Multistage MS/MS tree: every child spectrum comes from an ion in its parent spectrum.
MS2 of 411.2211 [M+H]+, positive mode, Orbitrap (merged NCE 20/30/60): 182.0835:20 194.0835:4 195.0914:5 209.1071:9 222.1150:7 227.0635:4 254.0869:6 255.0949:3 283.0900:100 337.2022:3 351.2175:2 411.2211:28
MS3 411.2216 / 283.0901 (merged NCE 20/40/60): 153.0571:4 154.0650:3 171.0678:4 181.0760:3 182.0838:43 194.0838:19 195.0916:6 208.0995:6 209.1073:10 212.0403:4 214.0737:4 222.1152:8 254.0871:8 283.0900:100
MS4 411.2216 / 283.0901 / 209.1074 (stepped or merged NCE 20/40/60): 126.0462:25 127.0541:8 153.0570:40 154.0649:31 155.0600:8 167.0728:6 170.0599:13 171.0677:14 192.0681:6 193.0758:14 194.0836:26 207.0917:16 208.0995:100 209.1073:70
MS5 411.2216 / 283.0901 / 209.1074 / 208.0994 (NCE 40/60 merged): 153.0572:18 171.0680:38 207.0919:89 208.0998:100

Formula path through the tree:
C23H31N4OS+, minus C7H16N2 gives C16H15N2OS+, minus C2H2OS gives C14H13N2+, minus H gives C14H12N2+
Give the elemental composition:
C23H30N4OS
Suggested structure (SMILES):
C(CC)N1CCN(C(=O)c2ccc(-c3ccc(N4CCSCC4)nc3)cc2)CC1
Best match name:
4-{5-[4-(4-PROPYLPIPERAZINE-1-CARBONYL)PHENYL]PYRIDIN-2-YL}THIOMORPHOLINE
